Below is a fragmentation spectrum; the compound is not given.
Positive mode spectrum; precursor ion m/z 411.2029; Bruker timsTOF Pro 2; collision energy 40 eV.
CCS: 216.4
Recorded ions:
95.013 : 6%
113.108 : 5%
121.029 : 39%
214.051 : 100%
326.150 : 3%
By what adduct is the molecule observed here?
[M+H]+
Formula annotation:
C22H26N4O4
Give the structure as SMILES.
CC(C(=O)NC1CC1)N1CCN(C(=O)c2ccc(NC(=O)c3ccco3)cc2)CC1
